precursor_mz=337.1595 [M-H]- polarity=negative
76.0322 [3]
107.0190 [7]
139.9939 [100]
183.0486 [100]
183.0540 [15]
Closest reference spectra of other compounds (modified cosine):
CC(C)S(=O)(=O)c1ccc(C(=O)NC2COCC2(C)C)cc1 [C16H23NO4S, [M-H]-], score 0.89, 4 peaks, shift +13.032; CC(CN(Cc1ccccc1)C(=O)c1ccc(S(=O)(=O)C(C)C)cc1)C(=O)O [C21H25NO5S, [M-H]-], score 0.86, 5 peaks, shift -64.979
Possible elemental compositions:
C17H26N2O3S (+1.1 ppm), C22H23FO2 (-4.2 ppm), C19H27ClO3 (+5.6 ppm); 42 CHNOPSFCl formulas within 10 ppm
What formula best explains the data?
C17H26N2O3S
Which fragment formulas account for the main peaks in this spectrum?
183.0486 C9H11O2S-, 139.9939 C6H4O2S-, 107.0190 C3H7O2S-, 76.0322 C6H4-
Which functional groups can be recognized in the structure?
amide; sulfone; tertiary amine; benzene ring; piperidine
Identify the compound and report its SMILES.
O=S(=O)(c1ccc(C(=O)NC2CCCN(CC)C2)cc1)C(C)C
MS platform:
Bruker timsTOF Pro 2
Which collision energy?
40 eV
CCS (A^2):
192.0
